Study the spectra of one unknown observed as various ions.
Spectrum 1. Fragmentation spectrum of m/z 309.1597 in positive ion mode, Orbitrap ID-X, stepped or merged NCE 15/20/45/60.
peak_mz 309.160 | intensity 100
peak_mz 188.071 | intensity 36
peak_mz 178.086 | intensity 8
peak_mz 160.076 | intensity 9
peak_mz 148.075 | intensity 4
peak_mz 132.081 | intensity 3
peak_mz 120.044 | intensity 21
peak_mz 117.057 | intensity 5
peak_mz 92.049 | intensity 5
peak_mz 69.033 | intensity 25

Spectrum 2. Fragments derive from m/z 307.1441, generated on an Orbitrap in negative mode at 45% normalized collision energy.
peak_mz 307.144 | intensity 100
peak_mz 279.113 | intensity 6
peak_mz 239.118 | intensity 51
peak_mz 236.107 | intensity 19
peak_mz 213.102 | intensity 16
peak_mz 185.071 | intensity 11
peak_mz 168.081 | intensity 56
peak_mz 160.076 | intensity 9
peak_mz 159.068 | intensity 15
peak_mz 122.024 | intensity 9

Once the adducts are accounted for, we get 308.1524 from 309.1597 as [M+H]+, 308.1514 from 307.1441 as [M-H]-.
Empirical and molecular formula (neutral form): C19H20N2O2. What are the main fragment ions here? from the [M+H]+ precursor, 188.071 C11H10NO2+; 160.076 C10H10NO+; 120.044 C7H6NO+; 117.057 C8H7N+; 69.033 C4H5O+. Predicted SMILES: N(CC)(C(=O)c1cccc(NC(=O)C2CC2)c1)c1ccccc1. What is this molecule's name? 3-[(cyclopropylcarbonyl)amino]-N-ethyl-N-phenylbenzamide.
